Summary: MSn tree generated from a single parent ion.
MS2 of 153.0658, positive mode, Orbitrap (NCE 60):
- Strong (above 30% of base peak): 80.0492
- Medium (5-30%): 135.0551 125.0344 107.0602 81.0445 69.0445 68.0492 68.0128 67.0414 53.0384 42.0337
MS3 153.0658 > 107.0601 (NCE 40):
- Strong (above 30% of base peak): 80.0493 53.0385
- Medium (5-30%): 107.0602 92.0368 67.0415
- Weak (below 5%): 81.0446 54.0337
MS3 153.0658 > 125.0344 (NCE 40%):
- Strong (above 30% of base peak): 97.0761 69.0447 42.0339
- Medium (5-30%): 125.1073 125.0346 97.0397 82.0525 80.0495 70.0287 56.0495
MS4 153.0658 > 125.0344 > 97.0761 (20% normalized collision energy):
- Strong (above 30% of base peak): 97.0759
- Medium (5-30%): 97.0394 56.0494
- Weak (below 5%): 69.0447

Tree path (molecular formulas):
C7H9N2O2+ -(CH2O2)-> C6H7N2+
C7H9N2O2+ -(C2H4)-> C5H5N2O2+
What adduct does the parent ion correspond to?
[M+H]+
Which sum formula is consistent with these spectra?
C7H8N2O2
Which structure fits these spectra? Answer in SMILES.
O=C(O)c1cnn2c1CCC2
